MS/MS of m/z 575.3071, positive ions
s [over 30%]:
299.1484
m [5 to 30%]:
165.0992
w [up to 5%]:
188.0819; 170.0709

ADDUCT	[2M+Na]+
FORMULA	C14H20N4O2
FRAGMENTS	299.1484 C14H20N4NaO2+, 165.0992 C7H14N2NaO+
GROUPS	amide, pyrazole
SMILES	CN(CCC(=O)NC1CC1)C(=O)c1n[nH]c2c1CCC2
INSTRUMENT	Bruker timsTOF Pro 2
COLLISION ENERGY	60 eV
CCS	228.0
